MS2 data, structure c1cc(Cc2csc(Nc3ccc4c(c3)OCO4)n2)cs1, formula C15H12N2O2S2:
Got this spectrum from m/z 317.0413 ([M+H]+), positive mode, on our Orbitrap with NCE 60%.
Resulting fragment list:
44.9794 : 3
70.9949 : 6
97.0105 : 64
136.0215 : 4
136.0393 : 4
137.0293 : 5
148.0216 : 5
148.0393 : 4
152.9827 : 7
175.0325 : 99
189.0659 : 7
203.0274 : 100
205.0432 : 4
206.0271 : 8
233.0382 : 49
259.0358 : 8
